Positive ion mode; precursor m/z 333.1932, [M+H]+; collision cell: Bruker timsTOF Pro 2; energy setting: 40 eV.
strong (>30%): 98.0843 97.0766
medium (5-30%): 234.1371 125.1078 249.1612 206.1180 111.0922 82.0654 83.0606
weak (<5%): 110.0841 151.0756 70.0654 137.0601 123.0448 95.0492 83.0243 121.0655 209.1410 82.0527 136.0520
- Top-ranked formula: C17H24N4O3
- Predicted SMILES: COc1ccccc1OCCN1CCN(C)C(c2nc(C)no2)C1
